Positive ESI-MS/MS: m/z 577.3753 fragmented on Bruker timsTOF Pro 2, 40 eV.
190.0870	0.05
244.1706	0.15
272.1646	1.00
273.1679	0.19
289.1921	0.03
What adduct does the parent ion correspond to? [2M+H]+
State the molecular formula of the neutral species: C17H24N2O2
Proposed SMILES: c12c(OC)cccc1C(N)(C(=O)NC1CCCCC1)CC2
